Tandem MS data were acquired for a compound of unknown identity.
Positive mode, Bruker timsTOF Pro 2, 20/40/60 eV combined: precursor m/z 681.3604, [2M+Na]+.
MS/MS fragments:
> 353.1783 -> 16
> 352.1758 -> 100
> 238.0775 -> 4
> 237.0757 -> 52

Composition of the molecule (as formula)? C17H23N5O2. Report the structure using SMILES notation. Cc1ccnc(-n2nc(C)cc2NC(=O)N2CC(C)CC(O)C2)c1. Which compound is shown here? rac-(3R,5S)-3-hydroxy-5-methyl-N-[3-methyl-1-(4-methylpyridin-2-yl)-1H-pyrazol-5-yl]piperidine-1-carboxamide.
